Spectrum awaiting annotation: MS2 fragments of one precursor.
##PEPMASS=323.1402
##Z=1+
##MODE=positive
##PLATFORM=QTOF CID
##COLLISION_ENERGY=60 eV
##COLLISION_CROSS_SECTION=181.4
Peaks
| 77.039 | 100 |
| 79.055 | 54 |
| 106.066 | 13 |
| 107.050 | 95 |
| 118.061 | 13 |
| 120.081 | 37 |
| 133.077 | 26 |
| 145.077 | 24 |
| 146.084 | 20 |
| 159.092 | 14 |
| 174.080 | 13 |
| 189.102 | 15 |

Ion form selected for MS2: [M+H]+. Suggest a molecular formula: C19H18N2O3. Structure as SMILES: Cc1coc(-c2ccc(C)c(NC(=O)Cc3ccccc3O)c2)n1.
